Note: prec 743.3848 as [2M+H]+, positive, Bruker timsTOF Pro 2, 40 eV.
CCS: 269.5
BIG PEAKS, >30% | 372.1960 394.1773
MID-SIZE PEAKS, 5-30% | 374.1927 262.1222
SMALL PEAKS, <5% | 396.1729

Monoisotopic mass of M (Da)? 371.1879. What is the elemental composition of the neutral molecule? C17H29N3O4S. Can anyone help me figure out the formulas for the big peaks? 262.1222 C10H20N3O3S+. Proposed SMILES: CS(=O)(=O)N1CCC(CNC(=O)C2CN(C(=O)C3CCCCC3)C2)C1. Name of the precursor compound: 1-cyclohexanecarbonyl-N-[(1-methanesulfonylpyrrolidin-3-yl)methyl]azetidine-3-carboxamide.
